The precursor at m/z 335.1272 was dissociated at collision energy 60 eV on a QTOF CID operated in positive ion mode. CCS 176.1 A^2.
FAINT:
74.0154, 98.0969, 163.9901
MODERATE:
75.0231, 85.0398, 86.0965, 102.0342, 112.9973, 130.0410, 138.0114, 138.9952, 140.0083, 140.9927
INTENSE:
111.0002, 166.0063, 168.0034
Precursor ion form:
[M+H]+
Exact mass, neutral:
334.1197
Q: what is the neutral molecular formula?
C16H19ClN4O2
Canonical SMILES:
Cc1noc(CNc2cc(Cl)ccc2C(=O)N2CCCCC2)n1
